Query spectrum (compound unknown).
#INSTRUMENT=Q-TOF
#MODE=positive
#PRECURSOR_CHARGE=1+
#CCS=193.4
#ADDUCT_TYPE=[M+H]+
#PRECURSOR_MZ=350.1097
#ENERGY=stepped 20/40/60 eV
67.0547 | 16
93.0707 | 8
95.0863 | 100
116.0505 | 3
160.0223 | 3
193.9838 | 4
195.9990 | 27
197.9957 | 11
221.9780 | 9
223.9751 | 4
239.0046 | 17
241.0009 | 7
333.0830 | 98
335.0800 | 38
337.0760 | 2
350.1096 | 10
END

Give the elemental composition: C17H20ClN3OS
Proposed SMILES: CC1(N)CCC(NC(=O)c2cc(-c3ccc(Cl)cc3)ns2)CC1
Proper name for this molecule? N-(4-amino-4-methylcyclohexyl)-3-(4-chlorophenyl)-1,2-thiazole-5-carboxamide
